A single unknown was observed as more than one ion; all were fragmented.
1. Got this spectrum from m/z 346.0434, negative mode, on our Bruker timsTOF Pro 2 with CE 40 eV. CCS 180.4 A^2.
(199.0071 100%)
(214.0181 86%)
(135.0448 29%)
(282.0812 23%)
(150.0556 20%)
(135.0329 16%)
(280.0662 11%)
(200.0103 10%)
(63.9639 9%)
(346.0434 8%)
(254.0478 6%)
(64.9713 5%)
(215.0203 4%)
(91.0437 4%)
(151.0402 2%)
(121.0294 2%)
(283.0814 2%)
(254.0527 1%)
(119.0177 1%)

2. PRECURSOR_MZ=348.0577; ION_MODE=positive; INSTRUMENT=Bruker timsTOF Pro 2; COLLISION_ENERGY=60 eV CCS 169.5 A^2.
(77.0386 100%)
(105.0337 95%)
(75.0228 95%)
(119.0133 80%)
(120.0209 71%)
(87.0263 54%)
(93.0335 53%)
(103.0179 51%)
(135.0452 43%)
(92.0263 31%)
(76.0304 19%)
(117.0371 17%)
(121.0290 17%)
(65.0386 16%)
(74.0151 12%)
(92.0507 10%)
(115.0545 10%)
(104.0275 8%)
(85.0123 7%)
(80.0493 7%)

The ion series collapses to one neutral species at 347.0507 from 346.0434 as [M-H]-; 347.0504 from 348.0577 as [M+H]+.
formula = C13H17NO6S2
fragments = from the [M-H]- precursor, 282.0812 C13H16NO4S-; 280.0662 C13H14NO4S-; 214.0181 C8H8NO4S-; 199.0071 C8H7O4S-; 135.0448 C8H7O2-
smiles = COC(=O)c1cccc(S(=O)(=O)NCC2CCS(=O)(=O)C2)c1
name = methyl 3-{[(1,1-dioxo-1lambda6-thiolan-3-yl)methyl]sulfamoyl}benzoate
